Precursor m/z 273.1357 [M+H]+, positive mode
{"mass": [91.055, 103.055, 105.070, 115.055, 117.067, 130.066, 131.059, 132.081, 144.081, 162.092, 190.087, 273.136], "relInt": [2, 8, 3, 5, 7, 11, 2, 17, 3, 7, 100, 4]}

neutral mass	272.1273
formula	C14H16N4O2
precursor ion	C14H17N4O2+
fragments	190.087 C11H12NO2+; 162.092 C10H12NO+; 132.081 C9H10N+; 130.066 C9H8N+; 115.055 C9H7+; 103.055 C8H7+
diagnostic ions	91.055 = benzyl/tropylium
smiles	Cn1cnnc1CN1Cc2ccccc2C(C(=O)O)C1
name	2-[(4-methyl-4H-1,2,4-triazol-3-yl)methyl]-1,2,3,4-tetrahydroisoquinoline-4-carboxylic acid
instrument	Bruker timsTOF Pro 2
collision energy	20/40/60 eV combined
ccs	159.7
